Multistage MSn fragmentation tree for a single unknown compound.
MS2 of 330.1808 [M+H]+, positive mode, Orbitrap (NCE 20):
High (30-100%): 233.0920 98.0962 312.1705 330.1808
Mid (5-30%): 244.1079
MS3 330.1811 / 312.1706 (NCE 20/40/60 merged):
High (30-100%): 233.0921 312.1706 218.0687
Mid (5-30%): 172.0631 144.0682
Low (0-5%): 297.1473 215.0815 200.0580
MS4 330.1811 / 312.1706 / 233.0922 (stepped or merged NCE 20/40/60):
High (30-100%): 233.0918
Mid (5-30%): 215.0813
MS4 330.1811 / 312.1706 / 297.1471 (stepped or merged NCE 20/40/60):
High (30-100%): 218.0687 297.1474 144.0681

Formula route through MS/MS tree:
C18H24N3O3+, minus H2O gives C18H22N3O2+, minus CH3 gives C17H19N3O2+
Formula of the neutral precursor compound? C18H23N3O3
Proposed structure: O(C)c1ccc(C)cc1-n1cnc(C(=O)N2CCCC2(C)CO)c1
